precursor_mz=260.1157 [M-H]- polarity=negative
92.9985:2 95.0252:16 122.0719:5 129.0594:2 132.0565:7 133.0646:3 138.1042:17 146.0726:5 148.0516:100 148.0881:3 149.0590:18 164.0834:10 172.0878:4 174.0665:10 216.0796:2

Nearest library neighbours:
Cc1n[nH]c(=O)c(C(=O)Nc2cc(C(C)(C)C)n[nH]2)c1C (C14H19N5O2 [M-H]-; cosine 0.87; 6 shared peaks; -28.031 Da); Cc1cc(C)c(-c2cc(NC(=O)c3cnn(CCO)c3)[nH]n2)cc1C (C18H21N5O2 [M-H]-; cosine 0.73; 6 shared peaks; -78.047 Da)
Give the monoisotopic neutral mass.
261.1226
What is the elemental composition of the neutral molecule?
C12H15N5O2
Give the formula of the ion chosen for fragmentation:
C12H14N5O2-
SMILES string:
CC(C)(C)c1cc(NC(=O)c2ccc(=O)[nH]n2)[nH]n1
Instrument:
Bruker timsTOF Pro 2
Which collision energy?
60 eV
CCS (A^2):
166.9
